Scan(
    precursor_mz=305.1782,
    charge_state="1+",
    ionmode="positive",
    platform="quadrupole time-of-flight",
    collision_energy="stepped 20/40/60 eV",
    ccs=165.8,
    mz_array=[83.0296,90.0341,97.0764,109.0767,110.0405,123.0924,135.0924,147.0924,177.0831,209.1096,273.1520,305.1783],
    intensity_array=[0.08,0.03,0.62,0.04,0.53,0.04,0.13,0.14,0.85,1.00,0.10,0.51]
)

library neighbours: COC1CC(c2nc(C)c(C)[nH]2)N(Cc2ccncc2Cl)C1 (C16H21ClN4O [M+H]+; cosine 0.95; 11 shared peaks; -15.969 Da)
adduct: [M+H]+
formula: C16H21FN4O
smiles: COC1CC(c2nc(C)c(C)[nH]2)N(Cc2ccncc2F)C1
